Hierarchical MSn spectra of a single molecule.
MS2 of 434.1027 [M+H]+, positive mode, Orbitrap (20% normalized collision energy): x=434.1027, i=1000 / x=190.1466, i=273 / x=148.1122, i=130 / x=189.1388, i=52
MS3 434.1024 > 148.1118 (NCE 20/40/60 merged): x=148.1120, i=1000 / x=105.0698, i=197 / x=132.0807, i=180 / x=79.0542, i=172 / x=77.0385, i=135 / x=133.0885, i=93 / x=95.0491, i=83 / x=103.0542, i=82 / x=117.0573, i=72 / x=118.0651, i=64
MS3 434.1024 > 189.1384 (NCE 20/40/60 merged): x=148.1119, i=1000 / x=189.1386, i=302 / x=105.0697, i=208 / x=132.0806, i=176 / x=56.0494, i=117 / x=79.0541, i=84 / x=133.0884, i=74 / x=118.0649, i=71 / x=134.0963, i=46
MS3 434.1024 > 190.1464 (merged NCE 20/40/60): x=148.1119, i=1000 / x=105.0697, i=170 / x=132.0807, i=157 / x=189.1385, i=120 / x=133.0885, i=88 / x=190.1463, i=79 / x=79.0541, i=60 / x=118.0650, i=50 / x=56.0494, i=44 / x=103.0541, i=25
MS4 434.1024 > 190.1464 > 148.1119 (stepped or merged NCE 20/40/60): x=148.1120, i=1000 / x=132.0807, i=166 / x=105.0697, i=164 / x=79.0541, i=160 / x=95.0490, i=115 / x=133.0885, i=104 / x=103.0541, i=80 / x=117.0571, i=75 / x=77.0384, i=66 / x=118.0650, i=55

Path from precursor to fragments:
C20H24N3O2S3+ -(C10H10N2O2S3)-> C10H14N+
C20H24N3O2S3+ -(C8H7NO2S3)-> C12H17N2+
C20H24N3O2S3+ -(C8H6NO2S3)-> C12H18N2+ -(C2H4N)-> C10H14N+
1. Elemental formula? C20H23N3O2S3
2. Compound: 1-(2,3-DIMETHYLPHENYL)-4-{[4-(4-METHYL-1,3-THIAZOL-2-YL)THIOPHEN-2-YL]SULFONYL}PIPERAZINE
3. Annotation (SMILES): N1(c2cccc(C)c2C)CCN(S(=O)(=O)c2cc(-c3nc(C)cs3)cs2)CC1
